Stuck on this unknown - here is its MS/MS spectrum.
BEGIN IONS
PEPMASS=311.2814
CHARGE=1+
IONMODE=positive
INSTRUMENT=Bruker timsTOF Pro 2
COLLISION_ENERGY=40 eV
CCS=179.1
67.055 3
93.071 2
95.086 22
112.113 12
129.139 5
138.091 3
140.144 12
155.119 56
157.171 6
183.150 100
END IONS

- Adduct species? [M+H]+
- Neutral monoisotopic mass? 310.2733
- Give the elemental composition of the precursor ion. C17H35N4O+
- Write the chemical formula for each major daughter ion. 183.150 C10H19N2O+; 157.171 C9H21N2+; 155.119 C8H15N2O+; 140.144 C9H18N+; 129.139 C7H17N2+; 112.113 C7H14N+; 95.086 C7H11+; 67.055 C5H7+
- Peak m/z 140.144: C9H18N+
- Neutral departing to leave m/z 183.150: C7H16N2
- Predicted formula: C17H34N4O
- Determine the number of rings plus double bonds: 3
- Which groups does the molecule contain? tertiary amine, urea
- In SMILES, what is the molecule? CN(C)CC1(CNC(=O)NC2CCC(N(C)C)C2)CCCC1
